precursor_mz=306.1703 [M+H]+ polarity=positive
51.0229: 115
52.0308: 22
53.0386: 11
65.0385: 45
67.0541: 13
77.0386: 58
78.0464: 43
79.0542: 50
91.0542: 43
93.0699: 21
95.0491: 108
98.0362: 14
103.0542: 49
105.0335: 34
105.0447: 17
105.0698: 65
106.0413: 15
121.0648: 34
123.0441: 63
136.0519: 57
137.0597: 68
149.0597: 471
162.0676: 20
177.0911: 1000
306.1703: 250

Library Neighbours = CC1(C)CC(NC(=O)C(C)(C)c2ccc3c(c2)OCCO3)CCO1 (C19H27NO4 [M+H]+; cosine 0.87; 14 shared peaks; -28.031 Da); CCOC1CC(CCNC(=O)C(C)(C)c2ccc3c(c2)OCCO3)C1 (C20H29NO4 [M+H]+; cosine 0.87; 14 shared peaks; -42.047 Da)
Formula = C17H23NO4
Fragments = 177.0911 C11H13O2+, 149.0597 C9H9O2+, 137.0597 C8H9O2+, 95.0491 C6H7O+, 51.0229 C4H3+
Smiles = C1COc2cc(C(C)(C)C(=O)NC3CCOCC3)ccc2O1
Instrument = Orbitrap ID-X, MSn scans merged into one pseudo-MS2
Collision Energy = stepped or merged NCE 15/20/30/40/60
